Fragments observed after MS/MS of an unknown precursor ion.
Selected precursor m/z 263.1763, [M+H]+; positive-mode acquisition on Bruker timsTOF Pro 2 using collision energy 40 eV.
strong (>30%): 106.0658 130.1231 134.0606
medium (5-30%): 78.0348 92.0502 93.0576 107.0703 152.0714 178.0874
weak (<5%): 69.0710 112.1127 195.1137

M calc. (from [M+H]+): 263.1763 - 1.0073 = 262.1690 Da
At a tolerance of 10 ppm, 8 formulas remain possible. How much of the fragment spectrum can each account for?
C12H23FN2O3 -0.9 ppm, 19%
C15H22N2O2 +3.4 ppm, 94%
C8H19FN8O +9.3 ppm, 23%
m/z 152.0714 cannot arise from C8H19FN8O, but from C15H22N2O2 it is readily C8H10NO2+.
C15H22N2O2 is favoured by the fragmentation data (+3.4 ppm; RDBE 6).
Fragment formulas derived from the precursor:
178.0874 C10H12NO2+, loss of C5H11N
152.0714 C8H10NO2+, loss of C7H13N
134.0606 C8H8NO+, loss of C7H15NO
130.1231 C7H16NO+, loss of C8H7NO
106.0658 C7H8N+, loss of C8H15NO2
93.0576 C6H7N+, loss of C9H16NO2
92.0502 C6H6N+, loss of C9H17NO2
Fragment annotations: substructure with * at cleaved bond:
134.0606 *C(=O)CCc1cccnc1
130.1231 *N1CCOC(C)(CC)C1
106.0658 *CCc1cccnc1
93.0576 *Cc1cccnc1
Annotated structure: 1-(2-ethyl-2-methylmorpholin-4-yl)-3-(pyridin-3-yl)propan-1-one (C15H22N2O2), CCC1(C)CN(C(=O)CCc2cccnc2)CCO1
